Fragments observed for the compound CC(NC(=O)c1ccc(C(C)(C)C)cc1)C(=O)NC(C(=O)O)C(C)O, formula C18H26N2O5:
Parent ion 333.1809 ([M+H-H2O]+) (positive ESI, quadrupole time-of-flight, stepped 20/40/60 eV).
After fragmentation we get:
161.097 100 C11H13O+
333.181 30 C18H25N2O4+
118.078 13 C9H10+
146.073 12 C10H10O+
105.070 9
91.054 7
133.101 5 C10H13+
117.070 3 C9H9+
315.170 3 C18H23N2O3+
CCS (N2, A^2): 189.4
